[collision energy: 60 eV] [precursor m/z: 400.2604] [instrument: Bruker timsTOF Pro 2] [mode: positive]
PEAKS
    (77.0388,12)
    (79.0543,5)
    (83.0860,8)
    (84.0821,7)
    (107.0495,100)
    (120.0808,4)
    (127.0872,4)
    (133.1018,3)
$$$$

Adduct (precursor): [M+H]+. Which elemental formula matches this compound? C23H33N3O3. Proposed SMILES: O=C(C1CCCCC1)N1CCC(NC(=O)N(Cc2cccc(O)c2)C2CC2)CC1.
